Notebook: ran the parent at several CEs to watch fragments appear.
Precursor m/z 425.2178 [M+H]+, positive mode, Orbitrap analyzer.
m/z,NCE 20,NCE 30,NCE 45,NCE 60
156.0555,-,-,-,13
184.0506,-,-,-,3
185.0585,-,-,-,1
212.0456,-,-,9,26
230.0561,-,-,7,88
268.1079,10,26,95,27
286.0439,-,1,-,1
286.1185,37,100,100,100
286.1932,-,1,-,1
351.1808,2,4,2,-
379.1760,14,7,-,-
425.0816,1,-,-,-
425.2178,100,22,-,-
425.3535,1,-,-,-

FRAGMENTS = 379.1760 C21H23N4O3+, 268.1079 C15H14N3O2+, 212.0456 C11H6N3O2+, 156.0555 C9H6N3+
FORMULA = C23H28N4O4
SMILES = CCOC(=O)C1CCCN(C(=O)c2cc3c(=O)n(CC(C)C)c4ccccc4n3n2)C1
NAME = ETHYL 1-[5-(2-METHYLPROPYL)-4-OXO-4H,5H-PYRAZOLO[1,5-A]QUINOXALINE-2-CARBONYL]PIPERIDINE-3-CARBOXYLATE
